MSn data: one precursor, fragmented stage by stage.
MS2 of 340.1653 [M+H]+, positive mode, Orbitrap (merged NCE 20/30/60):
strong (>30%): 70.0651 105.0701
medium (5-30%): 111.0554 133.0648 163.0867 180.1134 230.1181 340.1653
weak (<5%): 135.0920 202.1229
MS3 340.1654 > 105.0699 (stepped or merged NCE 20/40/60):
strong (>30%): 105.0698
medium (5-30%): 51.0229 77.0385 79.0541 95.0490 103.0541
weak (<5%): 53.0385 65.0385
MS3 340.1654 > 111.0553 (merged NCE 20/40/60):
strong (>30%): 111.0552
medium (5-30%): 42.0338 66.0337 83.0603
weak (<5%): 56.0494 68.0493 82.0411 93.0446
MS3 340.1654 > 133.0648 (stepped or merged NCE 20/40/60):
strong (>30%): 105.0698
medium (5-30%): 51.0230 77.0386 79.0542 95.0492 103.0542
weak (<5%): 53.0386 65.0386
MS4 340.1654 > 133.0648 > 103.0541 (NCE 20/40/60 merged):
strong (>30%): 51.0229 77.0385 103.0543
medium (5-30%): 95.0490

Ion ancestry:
C19H22N3O3+ -(C11H13N3O3)-> C8H9+
C19H22N3O3+ -(C14H15NO2)-> C5H7N2O+
C19H22N3O3+ -(C10H13N3O2)-> C9H9O+ -(CH2O)-> C8H7+
{"formula": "C19H21N3O3", "smiles": "Cc1ccc(OC2CCN(C(=O)C3Cc4ccccc4CO3)C2)nn1"}
